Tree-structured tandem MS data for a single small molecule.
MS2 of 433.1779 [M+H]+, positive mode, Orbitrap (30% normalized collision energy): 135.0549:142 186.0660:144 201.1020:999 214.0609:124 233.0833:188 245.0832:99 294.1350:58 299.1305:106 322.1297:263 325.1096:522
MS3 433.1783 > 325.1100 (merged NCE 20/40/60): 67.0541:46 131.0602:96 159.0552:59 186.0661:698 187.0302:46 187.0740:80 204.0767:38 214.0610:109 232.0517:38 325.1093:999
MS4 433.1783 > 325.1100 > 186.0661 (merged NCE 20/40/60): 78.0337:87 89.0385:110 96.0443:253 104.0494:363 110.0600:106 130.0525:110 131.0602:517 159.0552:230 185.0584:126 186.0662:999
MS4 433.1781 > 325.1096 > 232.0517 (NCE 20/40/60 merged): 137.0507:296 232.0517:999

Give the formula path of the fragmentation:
C23H22FN6O2+ -(C6H8N2)-> C17H14FN4O2+ -(C7H6FNO)-> C10H8N3O+
1. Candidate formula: C23H21FN6O2
2. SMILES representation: N1(c2ncnc3onc(-c4ccc(F)cc4)c23)CCCC(C(=O)Nc2cccc(C)n2)C1
